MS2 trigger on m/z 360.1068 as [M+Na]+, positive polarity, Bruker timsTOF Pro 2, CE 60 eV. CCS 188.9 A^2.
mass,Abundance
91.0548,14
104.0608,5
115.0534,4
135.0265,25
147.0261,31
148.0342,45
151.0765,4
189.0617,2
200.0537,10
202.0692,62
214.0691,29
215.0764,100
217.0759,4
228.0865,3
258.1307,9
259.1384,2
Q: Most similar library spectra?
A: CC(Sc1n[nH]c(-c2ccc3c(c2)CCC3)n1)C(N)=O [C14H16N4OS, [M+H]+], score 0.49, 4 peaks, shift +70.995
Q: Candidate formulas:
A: C17H23NO2S2 (+1.7 ppm), C10H21ClN7O2P (-2.1 ppm), C10H20FN7OS2 (+6.2 ppm), C8H18F3N5O6 (-9.9 ppm); 58 CHNOPSFCl formulas within 10 ppm
Q: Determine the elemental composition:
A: C17H23NO2S2
Q: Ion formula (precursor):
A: C17H23NNaO2S2+
Q: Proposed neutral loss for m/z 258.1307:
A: CH3NaO2S
Q: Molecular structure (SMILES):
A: CC(C)Cc1ccc(-c2csc(C(C)(C)S(C)(=O)=O)n2)cc1
